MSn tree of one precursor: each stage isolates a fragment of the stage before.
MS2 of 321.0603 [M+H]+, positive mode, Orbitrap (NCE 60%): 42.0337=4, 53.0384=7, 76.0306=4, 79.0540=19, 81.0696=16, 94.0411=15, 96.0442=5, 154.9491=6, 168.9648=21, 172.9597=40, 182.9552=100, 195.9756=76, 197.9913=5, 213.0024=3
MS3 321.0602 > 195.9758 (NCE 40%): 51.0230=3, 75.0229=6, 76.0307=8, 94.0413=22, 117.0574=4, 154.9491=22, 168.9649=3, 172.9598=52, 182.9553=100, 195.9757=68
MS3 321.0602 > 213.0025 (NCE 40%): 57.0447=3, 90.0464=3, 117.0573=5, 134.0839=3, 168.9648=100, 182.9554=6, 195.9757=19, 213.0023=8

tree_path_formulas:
C15H18BrN2O+ -(C7H11NO)-> C8H7BrN+
C15H18BrN2O+ -(C7H8O)-> C8H10BrN2+
FORMULA	C15H17BrN2O
SMILES	CC(=NNC(=O)C1CC12CCC2)c1ccc(Br)cc1
